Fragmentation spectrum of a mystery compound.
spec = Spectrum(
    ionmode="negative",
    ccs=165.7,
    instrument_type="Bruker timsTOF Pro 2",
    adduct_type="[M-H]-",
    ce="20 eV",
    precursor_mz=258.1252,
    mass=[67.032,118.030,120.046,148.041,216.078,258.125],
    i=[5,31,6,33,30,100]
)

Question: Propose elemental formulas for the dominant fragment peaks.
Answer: 216.078 C11H10N3O2-, 148.041 C8H6NO2-, 120.046 C7H6NO-, 118.030 C7H4NO-, 67.032 C3H3N2-
Question: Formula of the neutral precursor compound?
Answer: C14H17N3O2
Question: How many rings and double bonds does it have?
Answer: 8
Question: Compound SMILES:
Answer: CC(C)n1nccc1C(=O)Nc1ccc(CO)cc1
